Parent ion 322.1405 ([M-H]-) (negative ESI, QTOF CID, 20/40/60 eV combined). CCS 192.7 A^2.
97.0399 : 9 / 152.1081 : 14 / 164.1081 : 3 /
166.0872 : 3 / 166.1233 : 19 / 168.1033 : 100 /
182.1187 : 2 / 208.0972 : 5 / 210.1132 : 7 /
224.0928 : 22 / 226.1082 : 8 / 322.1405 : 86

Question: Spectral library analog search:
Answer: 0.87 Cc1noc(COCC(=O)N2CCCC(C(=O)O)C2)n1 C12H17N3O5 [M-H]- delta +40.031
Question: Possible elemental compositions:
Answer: C15H21N3O5 (-1.1 ppm), C12H22FN3O6 (-4.6 ppm), C18H20F3NO (-5.9 ppm), C11H17N9O3 (+7.2 ppm); 35 CHNOPSFCl formulas within 10 ppm
Question: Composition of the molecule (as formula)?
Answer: C15H21N3O5
Question: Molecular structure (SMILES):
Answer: Cc1noc(COCC(=O)N2C(C(=O)O)CC3CCCCC32)n1
Question: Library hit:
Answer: 1-{2-[(3-methyl-1,2,4-oxadiazol-5-yl)methoxy]acetyl}-octahydro-1H-indole-2-carboxylic acid
